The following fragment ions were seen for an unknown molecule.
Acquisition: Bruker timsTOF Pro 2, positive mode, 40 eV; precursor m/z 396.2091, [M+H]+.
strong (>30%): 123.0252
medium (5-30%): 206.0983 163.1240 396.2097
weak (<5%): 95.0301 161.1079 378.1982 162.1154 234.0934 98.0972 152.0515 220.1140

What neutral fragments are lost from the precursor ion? H2O (water) to 378.1982
What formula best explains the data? C23H26FN3O2
Output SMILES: c1(C(=O)N2CCC(C(=O)Nc3ccccc3N3CCCC3)CC2)ccc(F)cc1
